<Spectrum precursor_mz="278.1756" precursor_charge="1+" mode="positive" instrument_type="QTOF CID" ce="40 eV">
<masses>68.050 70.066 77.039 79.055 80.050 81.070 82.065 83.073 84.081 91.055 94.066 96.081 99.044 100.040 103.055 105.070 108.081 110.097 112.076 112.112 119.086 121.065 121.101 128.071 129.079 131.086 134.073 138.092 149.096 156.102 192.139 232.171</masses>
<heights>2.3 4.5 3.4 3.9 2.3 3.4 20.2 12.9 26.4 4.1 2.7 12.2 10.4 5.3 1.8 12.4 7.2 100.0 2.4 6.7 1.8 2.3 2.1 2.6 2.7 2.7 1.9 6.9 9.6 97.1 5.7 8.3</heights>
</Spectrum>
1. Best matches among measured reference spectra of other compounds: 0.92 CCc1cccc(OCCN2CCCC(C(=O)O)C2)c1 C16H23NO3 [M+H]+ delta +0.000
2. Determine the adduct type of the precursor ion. [M+H]+
3. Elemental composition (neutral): C16H23NO3
4. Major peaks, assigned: 156.102 C8H14NO2+; 110.097 C7H12N+; 105.070 C8H9+; 99.044 C5H7O2+; 96.081 C6H10N+; 84.081 C5H10N+; 83.073 C5H9N+; 82.065 C5H8N+
5. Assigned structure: Cc1ccc(C)c(OCCN2CCCC(C(=O)O)C2)c1
6. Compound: 1-[2-(2,5-dimethylphenoxy)ethyl]piperidine-3-carboxylic acid
